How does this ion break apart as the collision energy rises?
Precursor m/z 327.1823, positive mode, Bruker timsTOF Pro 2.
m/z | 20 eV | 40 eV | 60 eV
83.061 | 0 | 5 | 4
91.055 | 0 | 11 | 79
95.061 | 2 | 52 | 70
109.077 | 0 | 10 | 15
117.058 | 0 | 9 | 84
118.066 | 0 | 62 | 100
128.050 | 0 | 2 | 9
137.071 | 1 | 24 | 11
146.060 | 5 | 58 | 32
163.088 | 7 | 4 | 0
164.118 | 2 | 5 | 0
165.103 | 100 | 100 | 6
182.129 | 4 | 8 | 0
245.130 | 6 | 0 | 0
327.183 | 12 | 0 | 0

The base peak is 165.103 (C9H13N2O+) when the collision energy is low and 118.066 (C8H8N+) when it is high.
1. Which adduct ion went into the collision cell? [M+H]+
2. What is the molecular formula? C18H22N4O2
3. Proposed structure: Cn1cc(C2OCCCC2NC(=O)C2CC2c2cccnc2)cn1
